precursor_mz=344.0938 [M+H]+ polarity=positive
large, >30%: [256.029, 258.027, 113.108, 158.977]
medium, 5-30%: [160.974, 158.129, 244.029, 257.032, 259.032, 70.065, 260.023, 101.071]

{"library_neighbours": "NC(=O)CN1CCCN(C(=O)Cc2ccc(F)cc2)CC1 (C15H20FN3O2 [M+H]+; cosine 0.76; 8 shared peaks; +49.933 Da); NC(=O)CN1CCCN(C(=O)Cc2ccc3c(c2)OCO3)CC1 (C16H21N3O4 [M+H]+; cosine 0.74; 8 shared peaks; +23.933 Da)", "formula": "C15H19Cl2N3O2", "precursor_ion": "C15H20Cl2N3O2+", "rdbe": "7", "groups": "amide, tertiary amine, benzene ring, aryl chloride", "name": "2-{4-[2-(3,4-dichlorophenyl)acetyl]-1,4-diazepan-1-yl}acetamide", "smiles": "C(C(=O)N1CCCN(CC(N)=O)CC1)c1ccc(Cl)c(Cl)c1", "instrument": "Bruker timsTOF Pro 2", "collision_energy": "40 eV", "ccs": "172.2"}
